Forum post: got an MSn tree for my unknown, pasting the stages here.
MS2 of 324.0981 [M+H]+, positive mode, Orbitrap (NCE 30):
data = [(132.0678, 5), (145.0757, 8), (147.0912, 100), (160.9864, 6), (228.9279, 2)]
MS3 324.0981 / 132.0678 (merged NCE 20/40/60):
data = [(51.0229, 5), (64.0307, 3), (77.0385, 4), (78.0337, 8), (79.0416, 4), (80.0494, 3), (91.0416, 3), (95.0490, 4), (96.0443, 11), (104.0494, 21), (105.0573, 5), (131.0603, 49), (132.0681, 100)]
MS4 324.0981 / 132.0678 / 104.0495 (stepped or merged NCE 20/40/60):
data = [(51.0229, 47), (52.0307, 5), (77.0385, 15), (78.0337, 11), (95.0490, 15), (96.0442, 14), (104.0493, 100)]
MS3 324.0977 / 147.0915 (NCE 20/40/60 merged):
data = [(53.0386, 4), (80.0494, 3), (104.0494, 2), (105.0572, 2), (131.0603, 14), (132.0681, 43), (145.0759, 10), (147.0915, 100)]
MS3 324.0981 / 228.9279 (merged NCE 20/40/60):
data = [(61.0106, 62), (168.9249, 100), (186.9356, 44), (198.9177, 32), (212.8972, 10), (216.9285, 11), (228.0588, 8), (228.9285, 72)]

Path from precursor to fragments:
C15H16F2N3OS+, minus C7H8F2NOS gives C8H8N2+, minus CH2N gives C7H6N+
C15H16F2N3OS+, minus C6H5F2NOS gives C9H11N2+
- MolecularFormula: C15H15F2N3OS
- In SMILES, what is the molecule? c1(C(F)F)sccc1C(=O)NC(c1nccc(C)n1)C1CC1
